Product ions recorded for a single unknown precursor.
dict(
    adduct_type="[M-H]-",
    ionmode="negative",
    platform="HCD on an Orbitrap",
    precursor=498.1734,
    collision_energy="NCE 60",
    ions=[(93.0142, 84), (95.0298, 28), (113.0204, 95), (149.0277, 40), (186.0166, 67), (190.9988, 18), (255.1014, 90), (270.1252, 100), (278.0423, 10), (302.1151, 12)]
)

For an [M-H]- ion, the uncharged species has mass 498.1734 + 1.0073 = 499.1807 Da.
Formula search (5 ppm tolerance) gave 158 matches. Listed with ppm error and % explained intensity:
C27H27F2NO6 +0.1 ppm, 100%
C25H29F4NO3S +0.5 ppm, 98%
C18H29F4N7OS2 -0.9 ppm, 98%
Rather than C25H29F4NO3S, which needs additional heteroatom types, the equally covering C27H27F2NO6 is selected (+0.1 ppm, RDBE 14).
Main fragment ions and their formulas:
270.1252 C17H18O3-, loss of C10H8F2NO3
255.1014 C16H15O3-, loss of C11H11F2NO3
149.0277 C8H4FNO-, loss of C19H22FO5
113.0204 C6H3F2-, loss of C21H23NO6
95.0298 C6H4F-, loss of C21H22FNO6
93.0142 C6H2F-, loss of C21H24FNO6
Explained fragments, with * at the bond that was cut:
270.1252 *c1ccc(-c2c(OC)cc(COCC)cc2OC)cc1
113.0204 *c1c(F)cccc1F
What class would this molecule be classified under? Amino acids, peptides, and analogues
Thus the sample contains Firategrast (C27H27F2NO6), drawn as CCOCc1cc(OC)c(-c2ccc(CC(NC(=O)c3c(F)cccc3F)C(=O)O)cc2)c(OC)c1.
Isomers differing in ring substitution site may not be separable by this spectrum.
